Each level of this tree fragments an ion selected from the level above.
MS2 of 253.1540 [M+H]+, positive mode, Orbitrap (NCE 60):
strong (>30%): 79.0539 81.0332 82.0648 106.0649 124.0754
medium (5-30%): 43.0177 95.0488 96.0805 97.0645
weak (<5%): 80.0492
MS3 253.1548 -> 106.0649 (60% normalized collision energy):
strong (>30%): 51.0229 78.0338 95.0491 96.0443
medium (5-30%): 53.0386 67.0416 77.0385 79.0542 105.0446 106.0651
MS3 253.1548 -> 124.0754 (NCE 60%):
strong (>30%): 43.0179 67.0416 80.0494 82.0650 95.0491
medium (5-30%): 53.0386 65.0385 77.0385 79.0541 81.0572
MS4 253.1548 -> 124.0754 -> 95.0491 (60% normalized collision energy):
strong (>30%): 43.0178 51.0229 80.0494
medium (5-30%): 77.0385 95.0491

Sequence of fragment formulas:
C13H21N2O3+ -(C6H13NO3)-> C7H8N+
C13H21N2O3+ -(C6H11NO2)-> C7H10NO+ -(CH3N)-> C6H7O+
Empirical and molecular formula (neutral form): C13H20N2O3. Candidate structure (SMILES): CC(=O)NCC(c1ccc(C)o1)N1CCOCC1. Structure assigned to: N-[2-(5-methylfuran-2-yl)-2-(morpholin-4-yl)ethyl]acetamide.
